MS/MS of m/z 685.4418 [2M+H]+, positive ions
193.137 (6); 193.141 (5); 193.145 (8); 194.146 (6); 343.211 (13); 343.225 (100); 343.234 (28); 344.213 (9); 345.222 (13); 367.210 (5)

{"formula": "C18H26N6O", "fragments": "343.225 C18H27N6O+; 193.145 C10H17N4+", "groups": "amide, pyrrolidine, pyrazole", "smiles": "c1(CC(=O)N2CCCC2c2ccc(N(C)C)nn2)c(C)nn(C)c1C", "instrument": "Bruker timsTOF Pro 2", "collision_energy": "40 eV"}
